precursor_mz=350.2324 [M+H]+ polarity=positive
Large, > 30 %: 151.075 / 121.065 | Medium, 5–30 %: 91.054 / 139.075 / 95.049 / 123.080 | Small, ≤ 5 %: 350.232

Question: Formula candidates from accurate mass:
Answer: C20H31NO4 (-0.5 ppm), C21H32FNS (+3.4 ppm), C13H28F5N5 (-3.9 ppm); 10 CHNOPSFCl formulas within 5 ppm
Question: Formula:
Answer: C20H31NO4
Question: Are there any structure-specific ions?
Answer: 91.054 = benzyl/tropylium
Question: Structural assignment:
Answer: COc1ccc(OC)c(CN(CCO)C(=O)CC2CCCCCC2)c1
Question: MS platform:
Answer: Orbitrap ID-X
Question: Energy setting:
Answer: merged NCE 15/20/60
